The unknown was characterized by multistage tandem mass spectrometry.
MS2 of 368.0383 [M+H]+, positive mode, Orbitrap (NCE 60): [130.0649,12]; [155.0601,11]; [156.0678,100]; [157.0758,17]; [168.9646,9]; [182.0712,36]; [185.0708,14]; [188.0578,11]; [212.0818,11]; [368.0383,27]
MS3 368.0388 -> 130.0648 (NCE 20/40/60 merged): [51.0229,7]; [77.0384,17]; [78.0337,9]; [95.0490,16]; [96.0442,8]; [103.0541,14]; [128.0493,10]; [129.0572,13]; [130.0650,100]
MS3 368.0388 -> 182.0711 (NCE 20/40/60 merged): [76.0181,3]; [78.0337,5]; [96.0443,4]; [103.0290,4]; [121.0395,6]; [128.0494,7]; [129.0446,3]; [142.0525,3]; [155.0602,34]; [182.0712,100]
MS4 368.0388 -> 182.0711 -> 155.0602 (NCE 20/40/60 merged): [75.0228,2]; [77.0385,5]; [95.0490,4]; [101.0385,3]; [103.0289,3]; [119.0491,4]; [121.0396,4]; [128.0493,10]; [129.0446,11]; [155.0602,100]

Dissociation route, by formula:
C18H15BrN3O+ -(C7H7BrO)-> C11H8N3+ -(CHN)-> C10H7N2+
Q: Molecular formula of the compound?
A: C18H14BrN3O
Q: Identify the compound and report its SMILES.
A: c1ccc(-c2ccc(C(=O)NCc3ccccc3Br)cn2)cn1
Q: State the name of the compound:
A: N-[(2-BROMOPHENYL)METHYL]-[2,3'-BIPYRIDINE]-5-CARBOXAMIDE
